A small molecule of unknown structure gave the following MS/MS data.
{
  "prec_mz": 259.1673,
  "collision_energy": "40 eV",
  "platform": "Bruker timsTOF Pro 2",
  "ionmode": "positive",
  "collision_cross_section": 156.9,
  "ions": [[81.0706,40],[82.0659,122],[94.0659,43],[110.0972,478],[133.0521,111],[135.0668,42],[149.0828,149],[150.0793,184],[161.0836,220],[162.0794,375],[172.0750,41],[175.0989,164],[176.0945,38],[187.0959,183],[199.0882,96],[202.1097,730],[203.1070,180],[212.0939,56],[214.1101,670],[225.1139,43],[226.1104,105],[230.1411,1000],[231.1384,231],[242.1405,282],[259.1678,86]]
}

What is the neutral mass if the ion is [M+H]+? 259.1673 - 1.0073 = 258.1600 Da.
Candidates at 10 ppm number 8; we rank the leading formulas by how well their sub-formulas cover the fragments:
C13H18N6 +2.8 ppm, 93%
C12H23ClN4 -4.3 ppm, 80%
C10H19FN6O -1.6 ppm, 73%
C12H22N2O4 +8.0 ppm, 71%
C7H20F2N6O2 -6.0 ppm, 39%
C13H18N6 (+2.8 ppm, RDBE 8) gives the best fit to the product ions.
Consistent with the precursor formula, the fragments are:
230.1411 C12H16N5+, loss of CH3N
214.1101 C11H12N5+, loss of C2H7N
202.1097 C10H12N5+, loss of C3H7N
162.0794 C7H8N5+, loss of C6H11N
110.0972 C7H12N+, loss of C6H7N5
Here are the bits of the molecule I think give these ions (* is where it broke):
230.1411 *CC1C(*)CCCN1c1ncnc2c1cnn2C
214.1101 *C1CCCN(c2ncnc3c2cnn3C)C1*
162.0794 *CN(*)c1ncnc2c1cnn2C
110.0972 *CCCC1NCCC1*
Our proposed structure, N1(c2ncnc3c2cnn3C)CCCC2NCCC21, matches the formula C13H18N6.
